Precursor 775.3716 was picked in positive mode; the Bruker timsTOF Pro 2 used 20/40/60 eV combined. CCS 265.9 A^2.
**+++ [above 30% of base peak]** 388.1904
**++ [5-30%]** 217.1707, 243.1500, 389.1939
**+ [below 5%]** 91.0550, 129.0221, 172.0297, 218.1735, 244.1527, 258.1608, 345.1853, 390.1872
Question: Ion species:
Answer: [2M+H]+
Question: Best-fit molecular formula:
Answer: C20H26ClN5O
Question: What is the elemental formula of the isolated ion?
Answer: C40H53Cl2N10O2+
Question: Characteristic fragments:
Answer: 91.0550 = benzyl/tropylium
Question: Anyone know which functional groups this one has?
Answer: tertiary amine, urea, benzene ring, pyrrolidine, pyrazole, aryl chloride
Question: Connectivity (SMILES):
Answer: Cn1cc(Cl)c(CNC(=O)N2CCC3(CCN(Cc4ccccc4)C3)C2)n1
Question: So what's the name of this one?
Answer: 7-benzyl-N-[(4-chloro-1-methyl-1H-pyrazol-3-yl)methyl]-2,7-diazaspiro[4.4]nonane-2-carboxamide
